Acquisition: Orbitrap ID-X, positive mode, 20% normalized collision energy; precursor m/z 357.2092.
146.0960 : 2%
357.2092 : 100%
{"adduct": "[M+H]+", "neutral_mass": "356.2024", "candidate_formulas": "C17H34F2OS2 (0.0 ppm), C17H26F2N4O2 (-1.3 ppm), C20H25FN4O (+1.9 ppm), C14H27F3N4O3 (-4.5 ppm); 21 CHNOPSFCl formulas within 5 ppm", "formula": "C17H26F2N4O2", "smiles": "Cc1cc(N2CCC(N(C)C(=O)COC(F)F)CC2)nc(C(C)C)n1"}
